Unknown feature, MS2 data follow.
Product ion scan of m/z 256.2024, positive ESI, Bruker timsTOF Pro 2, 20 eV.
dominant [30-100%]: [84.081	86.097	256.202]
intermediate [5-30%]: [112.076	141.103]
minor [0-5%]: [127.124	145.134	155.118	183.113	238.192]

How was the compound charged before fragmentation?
[M+H]+
Which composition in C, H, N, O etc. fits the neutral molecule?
C13H25N3O2
Predicted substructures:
amide, alcohol, tertiary amine, piperazine
Putative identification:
2-[cyclopropyl(methyl)amino]-1-[4-(2-hydroxypropyl)piperazin-1-yl]ethan-1-one
Any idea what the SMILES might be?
C(C(C)O)N1CCN(C(=O)CN(C)C2CC2)CC1
